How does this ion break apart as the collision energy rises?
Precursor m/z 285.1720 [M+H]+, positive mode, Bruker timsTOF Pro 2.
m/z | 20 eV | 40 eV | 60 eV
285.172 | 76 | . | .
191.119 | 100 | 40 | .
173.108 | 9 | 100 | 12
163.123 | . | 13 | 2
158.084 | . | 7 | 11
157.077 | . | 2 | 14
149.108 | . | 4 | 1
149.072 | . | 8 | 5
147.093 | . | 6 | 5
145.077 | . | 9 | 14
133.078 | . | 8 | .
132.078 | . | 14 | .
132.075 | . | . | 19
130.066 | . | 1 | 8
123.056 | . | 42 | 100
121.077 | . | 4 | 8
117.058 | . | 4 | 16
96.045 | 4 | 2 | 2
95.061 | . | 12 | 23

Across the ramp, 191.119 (C11H15N2O+) is the base peak at the low end and 123.056 (C6H7N2O+) at the high end.
{"fragments": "191.119 C11H15N2O+; 173.108 C11H13N2+; 163.123 C10H15N2+; 158.084 C10H10N2+; 157.077 C10H9N2+; 145.077 C9H9N2+; 123.056 C6H7N2O+; 117.058 C8H7N+", "formula": "C16H20N4O", "smiles": "C1CCCCC1c1nn(C)cc1C(=O)Nc1ccncc1", "name": "3-cyclohexyl-1-methyl-N-(pyridin-4-yl)-1H-pyrazole-4-carboxamide"}
